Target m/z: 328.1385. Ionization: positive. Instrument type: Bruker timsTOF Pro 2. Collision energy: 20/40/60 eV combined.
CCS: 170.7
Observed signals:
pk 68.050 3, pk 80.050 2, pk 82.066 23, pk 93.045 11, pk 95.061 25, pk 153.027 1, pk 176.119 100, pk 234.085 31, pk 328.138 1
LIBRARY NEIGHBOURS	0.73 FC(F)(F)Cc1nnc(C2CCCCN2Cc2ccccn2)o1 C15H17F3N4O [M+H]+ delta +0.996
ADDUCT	[M+H]+
FORMULA	C14H16F3N5O
FRAGMENTS	234.085 C9H11F3N3O+, 176.119 C10H14N3+, 95.061 C5H7N2+, 93.045 C5H5N2+, 82.066 C5H8N+
SMILES	FC(F)(F)Cc1nnc(C2CCCCN2Cc2cncnc2)o1
